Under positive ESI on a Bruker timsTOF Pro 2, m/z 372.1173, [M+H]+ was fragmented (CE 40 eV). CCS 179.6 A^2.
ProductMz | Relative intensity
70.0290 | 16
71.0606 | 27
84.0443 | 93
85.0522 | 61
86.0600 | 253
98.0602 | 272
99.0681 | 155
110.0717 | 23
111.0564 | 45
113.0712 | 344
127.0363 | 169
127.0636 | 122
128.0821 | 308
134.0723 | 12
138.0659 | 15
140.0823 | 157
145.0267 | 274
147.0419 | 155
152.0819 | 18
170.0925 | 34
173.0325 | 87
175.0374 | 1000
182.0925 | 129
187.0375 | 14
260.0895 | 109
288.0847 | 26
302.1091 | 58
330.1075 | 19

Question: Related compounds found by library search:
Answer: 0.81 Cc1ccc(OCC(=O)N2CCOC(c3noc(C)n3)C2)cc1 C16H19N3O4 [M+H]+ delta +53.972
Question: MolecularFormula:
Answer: C16H16F3N3O4
Question: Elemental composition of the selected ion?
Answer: C16H17F3N3O4+
Question: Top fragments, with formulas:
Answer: 175.0374 C8H6F3O+, 147.0419 C7H6F3+, 145.0267 C7H4F3+, 140.0823 C6H10N3O+, 128.0821 C5H10N3O+, 113.0712 C5H9N2O+, 98.0602 C5H8NO+, 86.0600 C4H8NO+
Question: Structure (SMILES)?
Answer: Cc1nc(C2CN(C(=O)COc3cccc(C(F)(F)F)c3)CCO2)no1
